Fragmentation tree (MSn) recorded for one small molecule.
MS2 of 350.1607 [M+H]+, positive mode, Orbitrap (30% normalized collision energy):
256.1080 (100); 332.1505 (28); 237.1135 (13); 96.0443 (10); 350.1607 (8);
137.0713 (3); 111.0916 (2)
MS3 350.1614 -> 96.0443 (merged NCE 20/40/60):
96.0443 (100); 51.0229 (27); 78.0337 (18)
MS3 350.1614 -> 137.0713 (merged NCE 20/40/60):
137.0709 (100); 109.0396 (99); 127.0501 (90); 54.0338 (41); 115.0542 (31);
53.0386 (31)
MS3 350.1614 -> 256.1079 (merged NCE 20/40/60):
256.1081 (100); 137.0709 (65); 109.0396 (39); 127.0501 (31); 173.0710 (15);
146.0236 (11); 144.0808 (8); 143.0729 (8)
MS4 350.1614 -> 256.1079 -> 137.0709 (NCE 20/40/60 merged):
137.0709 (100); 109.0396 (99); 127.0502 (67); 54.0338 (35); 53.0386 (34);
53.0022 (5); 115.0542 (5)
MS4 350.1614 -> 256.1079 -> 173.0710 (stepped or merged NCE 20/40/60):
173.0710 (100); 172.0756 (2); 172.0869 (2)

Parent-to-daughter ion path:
C19H20N5O2+ -(C12H11N3O)-> C7H9N2O+
C19H20N5O2+ -(C5H6N2)-> C14H14N3O2+ -(C7H5NO)-> C7H9N2O+
1. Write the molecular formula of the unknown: C19H19N5O2
2. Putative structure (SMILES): c1ccc(NC(=O)c2cccc(NC(=O)c3cc(C)nn3CC)c2)nc1
